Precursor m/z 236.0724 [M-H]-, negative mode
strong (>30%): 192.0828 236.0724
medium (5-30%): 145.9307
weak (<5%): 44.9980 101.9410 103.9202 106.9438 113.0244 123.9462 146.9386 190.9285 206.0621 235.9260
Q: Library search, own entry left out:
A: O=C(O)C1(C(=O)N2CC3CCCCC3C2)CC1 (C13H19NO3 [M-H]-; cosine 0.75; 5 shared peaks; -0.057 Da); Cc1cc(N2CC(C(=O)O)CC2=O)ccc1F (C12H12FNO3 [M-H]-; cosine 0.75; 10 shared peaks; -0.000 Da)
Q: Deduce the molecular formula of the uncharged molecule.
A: C12H12FNO3
Q: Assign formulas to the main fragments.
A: 192.0828 C11H11FNO-, 113.0244 C5H5O3-
Q: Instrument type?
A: Orbitrap ID-X
Q: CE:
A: 15% (normalized)
